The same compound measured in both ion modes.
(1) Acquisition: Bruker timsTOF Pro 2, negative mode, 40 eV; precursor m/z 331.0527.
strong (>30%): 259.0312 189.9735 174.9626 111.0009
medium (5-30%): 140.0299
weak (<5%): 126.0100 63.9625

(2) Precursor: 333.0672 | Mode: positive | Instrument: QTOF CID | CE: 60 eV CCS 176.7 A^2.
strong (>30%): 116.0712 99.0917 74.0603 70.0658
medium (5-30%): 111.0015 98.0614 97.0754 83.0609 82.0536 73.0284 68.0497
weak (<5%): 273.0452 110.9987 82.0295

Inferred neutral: 332.0600 from 331.0527 as [M-H]-; 332.0599 from 333.0672 as [M+H]+
formula: C13H17ClN2O4S
fragments: from the [M+H]+ precursor, 116.0712 C5H10NO2+, 99.0917 C5H11N2+, 97.0754 C5H9N2+, 74.0603 C3H8NO+, 70.0658 C4H8N+
smiles: c1cc(Cl)ccc1S(=O)(=O)N1CCN(CCC(=O)O)CC1
